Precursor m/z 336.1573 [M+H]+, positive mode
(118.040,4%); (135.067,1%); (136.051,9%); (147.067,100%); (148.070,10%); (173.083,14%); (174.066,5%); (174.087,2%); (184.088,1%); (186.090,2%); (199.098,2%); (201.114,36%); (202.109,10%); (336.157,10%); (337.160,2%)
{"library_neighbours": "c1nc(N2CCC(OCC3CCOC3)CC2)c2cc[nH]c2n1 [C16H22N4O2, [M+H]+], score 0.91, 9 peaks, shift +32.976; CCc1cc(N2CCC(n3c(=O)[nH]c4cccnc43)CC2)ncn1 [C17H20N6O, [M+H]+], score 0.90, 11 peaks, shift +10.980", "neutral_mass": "335.1495", "candidate_formulas": "C17H17N7O (+1.7 ppm), C16H22ClN5O (-3.8 ppm), C14H23F2N3O2S (+6.3 ppm); 46 CHNOPSFCl formulas within 10 ppm", "formula": "C17H17N7O", "rdbe": "13", "smiles": "O=c1[nH]c2cccnc2n1C1CCN(c2ncnc3[nH]ccc23)CC1", "instrument": "Bruker timsTOF Pro 2", "collision_energy": "40 eV", "ccs": "177.9"}
